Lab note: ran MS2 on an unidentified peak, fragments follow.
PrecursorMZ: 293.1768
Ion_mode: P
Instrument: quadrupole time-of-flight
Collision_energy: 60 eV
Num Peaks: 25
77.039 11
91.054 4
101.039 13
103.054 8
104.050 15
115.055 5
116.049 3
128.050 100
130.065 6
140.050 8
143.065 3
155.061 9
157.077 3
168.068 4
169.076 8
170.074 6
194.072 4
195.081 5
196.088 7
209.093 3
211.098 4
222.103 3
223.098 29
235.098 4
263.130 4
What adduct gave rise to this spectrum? [M+H]+. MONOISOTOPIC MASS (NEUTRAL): 292.1688. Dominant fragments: 223.098 C13H11N4+; 196.088 C12H10N3+; 77.039 C6H5+. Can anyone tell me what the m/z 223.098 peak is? C13H11N4+. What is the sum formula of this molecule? C18H20N4. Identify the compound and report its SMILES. CCC1CCN(c2cc(-c3ccccc3)nc3ccnn23)C1.
